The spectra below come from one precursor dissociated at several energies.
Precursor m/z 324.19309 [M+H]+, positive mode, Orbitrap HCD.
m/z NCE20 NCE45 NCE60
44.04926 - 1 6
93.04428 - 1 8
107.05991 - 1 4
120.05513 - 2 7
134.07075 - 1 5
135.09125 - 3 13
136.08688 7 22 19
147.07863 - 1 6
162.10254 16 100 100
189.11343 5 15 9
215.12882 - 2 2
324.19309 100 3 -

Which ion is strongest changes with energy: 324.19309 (C17H22N7+) at the low end, 162.10254 (C9H12N3+) at the high end.
Best-fit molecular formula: C17H21N7. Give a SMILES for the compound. Cc1cc(N2CCN(c3ncncc3C)CC2)n2nc(C)cc2n1.
